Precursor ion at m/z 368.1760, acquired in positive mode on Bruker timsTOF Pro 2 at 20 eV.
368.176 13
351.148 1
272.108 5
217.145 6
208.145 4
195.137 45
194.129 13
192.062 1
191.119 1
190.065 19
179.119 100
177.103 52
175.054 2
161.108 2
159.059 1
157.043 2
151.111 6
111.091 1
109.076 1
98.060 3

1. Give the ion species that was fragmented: [M+H]+
2. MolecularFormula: C16H25N5O3S
3. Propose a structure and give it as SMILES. CC(C)n1cnc(S(=O)(=O)NC2CCCOC2c2cnn(CC)c2)c1
